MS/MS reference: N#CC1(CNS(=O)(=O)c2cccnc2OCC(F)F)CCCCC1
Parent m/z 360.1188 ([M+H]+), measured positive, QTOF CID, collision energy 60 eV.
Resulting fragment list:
intense: [96.025]
moderate: [76.018 158.042 138.035 95.036]
faint: [110.097 83.029 110.040 77.039 108.045 75.010 91.055]
